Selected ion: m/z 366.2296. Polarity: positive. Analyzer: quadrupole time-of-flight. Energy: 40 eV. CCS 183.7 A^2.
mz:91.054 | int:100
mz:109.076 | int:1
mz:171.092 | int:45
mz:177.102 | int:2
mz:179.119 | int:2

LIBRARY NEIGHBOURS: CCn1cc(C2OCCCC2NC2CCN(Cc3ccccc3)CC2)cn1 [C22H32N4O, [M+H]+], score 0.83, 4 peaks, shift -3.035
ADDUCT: [M+H]+
FORMULA: C21H27N5O
SMILES: CCn1ccnc1C1OCCCC1NCc1cnn(Cc2ccccc2)c1
